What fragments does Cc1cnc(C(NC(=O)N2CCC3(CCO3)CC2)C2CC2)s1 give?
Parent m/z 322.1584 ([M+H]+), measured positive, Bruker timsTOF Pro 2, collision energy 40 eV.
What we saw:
- +++ (>30%): 150.0382; 152.0538
- ++ (5-30%): 137.0303; 154.0497
- + (<5%): 110.0971; 112.0225; 119.0737; 128.1081
Collision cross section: 177.9
